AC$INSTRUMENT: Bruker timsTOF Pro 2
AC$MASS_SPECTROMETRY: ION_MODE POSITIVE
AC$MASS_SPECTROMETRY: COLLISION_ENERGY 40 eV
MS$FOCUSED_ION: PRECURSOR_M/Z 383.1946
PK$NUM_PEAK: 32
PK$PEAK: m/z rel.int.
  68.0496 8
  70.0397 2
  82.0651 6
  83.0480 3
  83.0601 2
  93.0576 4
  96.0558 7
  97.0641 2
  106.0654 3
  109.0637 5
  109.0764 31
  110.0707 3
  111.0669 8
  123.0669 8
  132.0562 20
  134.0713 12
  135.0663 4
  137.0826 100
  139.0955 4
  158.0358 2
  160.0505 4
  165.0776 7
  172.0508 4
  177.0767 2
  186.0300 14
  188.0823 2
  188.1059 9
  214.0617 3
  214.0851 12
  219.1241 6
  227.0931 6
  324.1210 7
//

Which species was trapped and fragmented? [M+H]+. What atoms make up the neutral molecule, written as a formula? C18H22N8O2. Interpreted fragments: 186.0300 C9H4N3O2+; 137.0826 C6H9N4+; 134.0713 C7H8N3+; 132.0562 C7H6N3+; 109.0764 C6H9N2+. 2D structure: C1c2nncn2CC(c2nc(-c3ccc(NC(=O)NC(C)C)cc3)no2)N1C.
